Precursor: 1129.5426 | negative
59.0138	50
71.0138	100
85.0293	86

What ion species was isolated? [M-H]-
Neutral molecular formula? C55H86O24
Hallmark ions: 59.0138 = acetate or sugar cross-ring ion
From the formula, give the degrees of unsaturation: 13
Biosynthetic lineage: Terpenoids; Triterpenoids; Oleanane triterpenoids
What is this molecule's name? beta-Escin
What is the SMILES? CC=C(C)C(=O)OC1C(OC(C)=O)C2(CO)C(O)CC3(C)C(=CCC4C5(C)CCC(OC6OC(C(=O)O)C(OC7OC(CO)C(O)C(O)C7O)C(O)C6OC6OC(CO)C(O)C(O)C6O)C(C)(CO)C5CCC43C)C2CC1(C)C
Instrument: Orbitrap ID-X
Which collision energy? NCE 60
